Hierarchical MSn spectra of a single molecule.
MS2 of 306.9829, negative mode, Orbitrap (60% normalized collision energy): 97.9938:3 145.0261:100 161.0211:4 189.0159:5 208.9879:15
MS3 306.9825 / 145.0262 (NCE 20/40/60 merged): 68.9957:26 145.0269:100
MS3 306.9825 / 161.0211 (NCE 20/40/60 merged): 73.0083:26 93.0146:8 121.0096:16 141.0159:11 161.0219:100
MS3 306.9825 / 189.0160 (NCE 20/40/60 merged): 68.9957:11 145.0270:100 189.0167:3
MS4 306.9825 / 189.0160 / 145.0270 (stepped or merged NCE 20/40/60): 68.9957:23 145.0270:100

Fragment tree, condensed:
C10H6F3N2O2S2-, minus C3H2N2O2S2 gives C7H4F3-
1. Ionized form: [M-H]-
2. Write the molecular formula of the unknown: C10H7F3N2O2S2
3. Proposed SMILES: O=S(=O)(Nc1nccs1)c1cccc(C(F)(F)F)c1
